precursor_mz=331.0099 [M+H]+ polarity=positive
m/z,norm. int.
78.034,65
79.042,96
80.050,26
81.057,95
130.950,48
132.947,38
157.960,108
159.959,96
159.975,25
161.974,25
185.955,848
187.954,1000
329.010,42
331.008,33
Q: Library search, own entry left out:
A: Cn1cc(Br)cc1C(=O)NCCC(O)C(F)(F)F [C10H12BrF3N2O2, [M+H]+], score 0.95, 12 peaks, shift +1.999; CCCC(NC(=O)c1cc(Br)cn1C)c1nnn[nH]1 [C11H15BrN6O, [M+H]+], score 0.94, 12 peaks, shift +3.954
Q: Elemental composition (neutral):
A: C12H15BrN2O2S
Q: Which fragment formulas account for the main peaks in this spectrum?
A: 81.057 C5H7N+; 79.042 C5H5N+; 78.034 C5H4N+
Q: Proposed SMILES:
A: Cc1cc(Br)cc(S(=O)(=O)N(C)C(C)CC#N)c1
Q: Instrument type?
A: Bruker timsTOF Pro 2
Q: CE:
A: 20/40/60 eV combined
Q: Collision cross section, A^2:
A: 160.2
